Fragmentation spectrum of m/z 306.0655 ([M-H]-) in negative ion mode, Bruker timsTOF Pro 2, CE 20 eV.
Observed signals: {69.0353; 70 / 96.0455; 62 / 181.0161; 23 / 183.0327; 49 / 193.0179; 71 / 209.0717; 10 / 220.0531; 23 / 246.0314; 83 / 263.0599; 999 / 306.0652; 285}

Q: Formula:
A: C14H14ClN3O3
Q: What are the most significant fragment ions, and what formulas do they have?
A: 263.0599 C13H12ClN2O2-, 193.0179 C9H6ClN2O-, 183.0327 C8H8ClN2O-, 96.0455 C5H6NO-, 69.0353 C4H5O-
Q: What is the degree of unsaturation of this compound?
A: 9
Q: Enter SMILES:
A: NC(=O)NC(=O)CN(Cc1ccco1)c1ccc(Cl)cc1
Q: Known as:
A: {2-[(4-chlorophenyl)[(furan-2-yl)methyl]amino]acetyl}urea
